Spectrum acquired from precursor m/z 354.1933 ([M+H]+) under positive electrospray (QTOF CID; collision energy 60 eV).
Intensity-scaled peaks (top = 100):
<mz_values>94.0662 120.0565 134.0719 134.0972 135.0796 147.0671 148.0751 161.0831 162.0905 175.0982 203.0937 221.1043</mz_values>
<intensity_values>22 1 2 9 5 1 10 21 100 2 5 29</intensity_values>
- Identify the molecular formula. C19H23N5O2
- Exam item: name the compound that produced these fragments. 2-(6-methylpyridin-3-yl)propan-2-yl 3-{5,7-dimethyl-[1,2,4]triazolo[1,5-a]pyrimidin-6-yl}propanoate
- Deduced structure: Cc1ccc(C(C)(C)OC(=O)CCc2c(C)nc3ncnn3c2C)cn1
